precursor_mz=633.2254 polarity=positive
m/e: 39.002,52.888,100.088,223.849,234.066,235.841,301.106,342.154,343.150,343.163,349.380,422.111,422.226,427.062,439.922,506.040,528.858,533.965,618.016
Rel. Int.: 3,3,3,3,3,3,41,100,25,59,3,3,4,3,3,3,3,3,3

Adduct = [2M+Na]+
Formula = C15H16FN3O3
Rdbe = 9
Smiles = CC(NC(=O)c1noc(-c2ccc(F)cc2)n1)C1CCOC1
Instrument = Bruker timsTOF Pro 2
Collision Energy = 40 eV
Ccs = 239.2
